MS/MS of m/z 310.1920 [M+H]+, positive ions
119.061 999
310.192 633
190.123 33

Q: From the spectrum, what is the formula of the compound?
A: C19H23N3O
Q: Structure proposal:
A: c1c(CN2CCC(c3ccccc3)C(CO)C2)cc(C#N)n1C
Q: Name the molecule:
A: 4-{[(3R,4R)-3-(hydroxymethyl)-4-phenylpiperidin-1-yl]methyl}-1-methyl-1H-pyrrole-2-carbonitrile
Q: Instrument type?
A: Bruker timsTOF Pro 2
Q: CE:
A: 20 eV
Q: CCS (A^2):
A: 181.6
